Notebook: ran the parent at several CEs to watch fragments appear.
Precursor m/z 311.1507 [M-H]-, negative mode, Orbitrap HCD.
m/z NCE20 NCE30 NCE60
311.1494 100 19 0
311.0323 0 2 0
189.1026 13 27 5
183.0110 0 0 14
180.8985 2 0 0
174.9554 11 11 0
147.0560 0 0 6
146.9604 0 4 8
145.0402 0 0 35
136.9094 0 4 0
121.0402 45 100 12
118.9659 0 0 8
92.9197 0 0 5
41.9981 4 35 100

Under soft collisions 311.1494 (C17H19N4O2-) leads; under hard collisions 41.9981 (CNO-) leads.
Fragments	189.1026 C11H13N2O-, 145.0402 C8H5N2O-, 121.0402 C6H5N2O-, 41.9981 CNO-
Formula	C17H20N4O2
Smiles	CCN(CC)c1ccc(C=NNC(=O)c2ccncc2)c(O)c1
Name	5-(diethylammonio)-2-{(E)-[2-(pyridin-4-ylcarbonyl)hydrazinylidene]methyl}phenolate
